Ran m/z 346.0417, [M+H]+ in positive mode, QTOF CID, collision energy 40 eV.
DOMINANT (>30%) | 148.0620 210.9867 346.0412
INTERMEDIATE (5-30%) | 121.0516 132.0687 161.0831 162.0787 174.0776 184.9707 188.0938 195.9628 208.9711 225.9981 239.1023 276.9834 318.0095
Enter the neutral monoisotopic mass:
345.0338
Parent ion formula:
C13H13BrN7+
Major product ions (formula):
225.9981 C8H9BrN3+, 210.9867 C8H8BrN2+, 188.0938 C9H10N5+, 148.0620 C6H6N5+, 121.0516 C5H5N4+
Give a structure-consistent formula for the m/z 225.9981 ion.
C8H9BrN3+
Loss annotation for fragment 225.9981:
C5H4N4
MolecularFormula:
C13H12BrN7
Calculate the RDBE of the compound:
11
Can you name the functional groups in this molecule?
aniline nitrogen, pyrrolidine, pyrazole, pyrimidine, aryl bromide
What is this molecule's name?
5-bromo-2-(1-{1H-pyrazolo[3,4-d]pyrimidin-4-yl}pyrrolidin-2-yl)pyrimidine
Top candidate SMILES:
Brc1cnc(C2CCCN2c2ncnc3[nH]ncc23)nc1
